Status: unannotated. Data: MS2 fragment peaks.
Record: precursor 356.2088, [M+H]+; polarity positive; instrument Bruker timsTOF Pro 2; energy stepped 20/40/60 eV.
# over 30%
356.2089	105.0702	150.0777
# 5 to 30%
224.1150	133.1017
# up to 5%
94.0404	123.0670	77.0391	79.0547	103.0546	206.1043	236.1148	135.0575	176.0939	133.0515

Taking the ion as [M+H]+, the neutral mass is 356.2088 - 1.0073 = 355.2015 Da.
Within 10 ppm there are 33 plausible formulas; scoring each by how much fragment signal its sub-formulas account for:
C16H26FN5O3 -1.3 ppm, 100%
C19H25N5O2 +2.0 ppm, 100%
C17H30N3O3P -2.7 ppm, 100%
C18H30ClN3O2 -3.2 ppm, 100%
C14H26ClN9 +4.4 ppm, 100%
The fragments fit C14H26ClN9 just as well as C19H25N5O2, but the true formula is C19H25N5O2 (+2.0 ppm, RDBE 10).
Given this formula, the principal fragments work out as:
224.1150 C9H14N5O2+, loss of C10H12
150.0777 C6H8N5+, loss of C13H18O2
133.1017 C10H13+, loss of C9H13N5O2
105.0702 C8H9+, loss of C11H17N5O2
Portions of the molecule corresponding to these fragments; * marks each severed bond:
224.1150 *N(C)c1ncnc2c1ncn2C(CO)CO
150.0777 *N(C)c1ncnc2c1ncn2*
133.1017 *C(C)Cc1ccc(C)cc1
105.0702 *Cc1ccc(C)cc1
This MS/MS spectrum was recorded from Cc1ccc(CC(C)N(C)c2ncnc3c2ncn3C(CO)CO)cc1, which has the formula C19H25N5O2.
